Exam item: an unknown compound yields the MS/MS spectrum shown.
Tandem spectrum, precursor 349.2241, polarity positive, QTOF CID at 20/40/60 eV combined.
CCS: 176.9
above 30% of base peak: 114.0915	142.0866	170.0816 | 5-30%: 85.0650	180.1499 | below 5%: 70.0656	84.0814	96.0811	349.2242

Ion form [M+H]+; neutral M computed as 349.2241 - 1.0073 = 348.2168.
Formula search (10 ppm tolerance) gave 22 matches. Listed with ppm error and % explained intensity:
C11H28N10OS 0.0 ppm, 100%
C15H29FN4O4 -1.3 ppm, 100%
C18H28N4O3 +2.0 ppm, 100%
Fragment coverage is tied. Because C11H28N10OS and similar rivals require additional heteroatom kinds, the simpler C18H28N4O3 is chosen (+2.0 ppm; RDBE 7).
Interpreting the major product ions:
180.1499 C10H18N3+, loss of C8H11NO3
170.0816 C8H12NO3+, loss of C10H17N3
142.0866 C7H12NO2+, loss of C11H17N3O
114.0915 C6H12NO+, loss of C12H17N3O2
85.0650 C5H9O+, loss of C13H20N4O2
70.0656 C4H8N+, loss of C14H21N3O3
Output: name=1-{2-[4-(1-ethyl-1H-pyrazol-5-yl)piperidin-1-yl]-2-oxoethyl}-3-hydroxyazepan-2-one; formula=C18H28N4O3; smiles=CCn1nccc1C1CCN(C(=O)CN2CCCCC(O)C2=O)CC1
